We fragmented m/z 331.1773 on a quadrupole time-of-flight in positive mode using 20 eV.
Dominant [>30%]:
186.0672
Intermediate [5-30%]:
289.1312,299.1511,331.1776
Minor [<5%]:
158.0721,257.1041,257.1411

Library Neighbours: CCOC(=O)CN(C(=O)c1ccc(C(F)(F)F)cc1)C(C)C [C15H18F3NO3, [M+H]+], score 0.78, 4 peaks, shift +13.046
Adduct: [M+H]+
Formula: C17H22N4O3
Fragments: 299.1511 C16H19N4O2+; 289.1312 C14H17N4O3+; 257.1411 C14H17N4O+; 257.1041 C13H13N4O2+; 186.0672 C10H8N3O+
Name: methyl 3-{1-[3-(5-methyl-1H-1,2,4-triazol-3-yl)phenyl]-N-(propan-2-yl)formamido}propanoate
Smiles: COC(=O)CCN(C(=O)c1cccc(-c2n[nH]c(C)n2)c1)C(C)C
